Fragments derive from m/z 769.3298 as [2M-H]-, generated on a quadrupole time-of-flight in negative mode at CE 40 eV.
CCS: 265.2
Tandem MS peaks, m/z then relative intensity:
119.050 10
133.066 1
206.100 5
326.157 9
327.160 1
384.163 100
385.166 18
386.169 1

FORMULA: C22H24FNO4
FRAGMENTS: 119.050 C8H7O-
SMILES: c1(F)ccc(C2(C(=O)NC(C)c3ccc(OCC(=O)O)cc3)CCCC2)cc1
